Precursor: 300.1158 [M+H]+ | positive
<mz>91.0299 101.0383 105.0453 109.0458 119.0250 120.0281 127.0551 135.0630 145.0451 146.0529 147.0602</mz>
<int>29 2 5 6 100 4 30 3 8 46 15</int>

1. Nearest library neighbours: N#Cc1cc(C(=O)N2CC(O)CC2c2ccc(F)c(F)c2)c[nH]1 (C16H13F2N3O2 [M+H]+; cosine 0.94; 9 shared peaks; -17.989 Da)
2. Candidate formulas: C10H20Cl2FN5 (+1.8 ppm), C18H18ClNO (+2.8 ppm), C16H14FN3O2 (+5.1 ppm); 30 CHNOPSFCl formulas within 10 ppm
3. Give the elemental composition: C16H14FN3O2
4. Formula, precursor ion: C16H15FN3O2+
5. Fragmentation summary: 146.0529 C10H7F+, 145.0451 C10H6F+, 109.0458 C7H6F+, 105.0453 C6H5N2+
6. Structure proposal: N#Cc1cc(C(=O)N2CC(O)CC2c2ccc(F)cc2)c[nH]1
7. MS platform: Bruker timsTOF Pro 2
8. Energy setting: 60 eV
9. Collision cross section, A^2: 171.4
